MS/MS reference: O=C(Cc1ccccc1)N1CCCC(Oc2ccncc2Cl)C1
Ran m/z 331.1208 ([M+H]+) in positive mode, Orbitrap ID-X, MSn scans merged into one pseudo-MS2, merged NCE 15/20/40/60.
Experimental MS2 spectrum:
SMALL PEAKS (≤ 5 %): m/z 42.0338 [C2H4N+]
MID-SIZE PEAKS (5–30 %): m/z 56.0494 [C3H6N+]	65.0385 [C5H5+]	55.0542 [C4H7+]
BIG PEAKS (> 30 %): m/z 84.0805 [C5H10N+]	202.1226 [C13H16NO+]	91.0541 [C7H7+]
